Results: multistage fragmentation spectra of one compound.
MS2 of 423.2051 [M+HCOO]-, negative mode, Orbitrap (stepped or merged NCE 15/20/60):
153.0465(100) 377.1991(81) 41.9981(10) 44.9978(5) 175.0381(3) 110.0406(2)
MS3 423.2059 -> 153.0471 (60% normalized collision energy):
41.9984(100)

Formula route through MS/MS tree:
C20H28FN4O5- -(C13H22N2O4)-> C7H6FN2O-
{"formula": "C19H27FN4O3", "smiles": "Fc1ccc(C(N)=O)cc1NC(=O)NCC1(N2CCOCC2)CCCCC1"}
